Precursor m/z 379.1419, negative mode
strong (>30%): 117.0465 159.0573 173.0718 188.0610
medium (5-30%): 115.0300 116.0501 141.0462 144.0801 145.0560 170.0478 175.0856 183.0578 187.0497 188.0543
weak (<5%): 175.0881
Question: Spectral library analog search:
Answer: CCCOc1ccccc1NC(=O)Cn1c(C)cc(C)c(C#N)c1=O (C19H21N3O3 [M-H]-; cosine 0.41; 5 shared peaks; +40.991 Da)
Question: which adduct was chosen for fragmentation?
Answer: [M+HCOO]-
Question: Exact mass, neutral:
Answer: 334.1430
Question: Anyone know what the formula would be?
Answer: C19H18N4O2
Question: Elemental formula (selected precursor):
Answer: C20H19N4O4-
Question: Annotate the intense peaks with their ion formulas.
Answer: 188.0610 C10H8N2O2-, 159.0573 C9H7N2O-, 117.0465 C7H5N2-
Question: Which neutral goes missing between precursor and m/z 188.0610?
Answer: C10H11N2O2
Question: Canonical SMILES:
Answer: Cc1ccc(C(N)=O)cc1NC1CCN(c2ccc(C#N)cc2)C1=O
Question: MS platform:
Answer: Bruker timsTOF Pro 2
Question: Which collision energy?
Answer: 60 eV
Question: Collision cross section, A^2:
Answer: 194.2
